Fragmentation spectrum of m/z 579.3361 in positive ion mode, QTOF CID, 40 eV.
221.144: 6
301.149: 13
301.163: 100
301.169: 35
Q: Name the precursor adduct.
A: [2M+Na]+
Q: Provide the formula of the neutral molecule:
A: C14H22N4O2
